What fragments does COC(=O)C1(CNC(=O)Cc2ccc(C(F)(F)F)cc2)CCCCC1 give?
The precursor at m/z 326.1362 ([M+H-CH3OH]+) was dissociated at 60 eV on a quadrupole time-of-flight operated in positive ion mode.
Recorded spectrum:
m/z 67.054 (I=18)(C5H7+)  m/z 91.054 (I=4)(C7H7+)  m/z 93.070 (I=9)(C7H9+)  m/z 95.086 (I=38)(C7H11+)  m/z 109.045 (I=35)(C7H6F+)  m/z 112.112 (I=4)(C7H14N+)  m/z 119.030 (I=5)(C8H4F+)  m/z 139.036 (I=4)  m/z 141.051 (I=3)(C8H7F2+)  m/z 159.042 (I=100)(C8H6F3+)
CCS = 175.1
